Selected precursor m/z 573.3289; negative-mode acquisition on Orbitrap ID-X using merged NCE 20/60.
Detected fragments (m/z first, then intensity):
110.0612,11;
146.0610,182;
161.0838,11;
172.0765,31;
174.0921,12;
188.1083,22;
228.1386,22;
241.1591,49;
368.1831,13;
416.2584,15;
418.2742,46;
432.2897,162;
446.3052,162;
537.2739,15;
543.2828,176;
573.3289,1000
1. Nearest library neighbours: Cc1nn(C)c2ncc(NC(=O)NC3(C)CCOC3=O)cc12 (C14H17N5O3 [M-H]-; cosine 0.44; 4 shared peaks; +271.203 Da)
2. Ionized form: [M-H]-
3. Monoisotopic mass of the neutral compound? 574.3382
4. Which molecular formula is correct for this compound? C33H45F3N2O3
5. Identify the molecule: CDDO-dhTFEA
6. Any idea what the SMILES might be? CC1(C)CCC2(C(=O)NCC(F)(F)F)CCC3(C)C(C(=O)CC4C5(C)C=C(C#N)C(=O)C(C)(C)C5CCC43C)C2C1
